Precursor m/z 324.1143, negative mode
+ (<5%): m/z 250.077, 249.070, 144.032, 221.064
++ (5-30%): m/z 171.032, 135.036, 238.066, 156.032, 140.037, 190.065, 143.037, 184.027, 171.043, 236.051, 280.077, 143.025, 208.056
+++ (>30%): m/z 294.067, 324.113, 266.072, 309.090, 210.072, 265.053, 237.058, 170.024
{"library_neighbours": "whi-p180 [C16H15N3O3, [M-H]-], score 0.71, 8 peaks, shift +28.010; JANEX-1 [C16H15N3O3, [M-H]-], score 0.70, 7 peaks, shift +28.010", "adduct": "[M-H]-", "formula": "C18H16FN3O2", "smiles": "COc1cc2c(cc1OC)-c1[nH]nc(Nc3cccc(F)c3)c1C2", "instrument": "Orbitrap ID-X, MSn scans merged into one pseudo-MS2", "collision_energy": "merged NCE 20/30/40/60"}
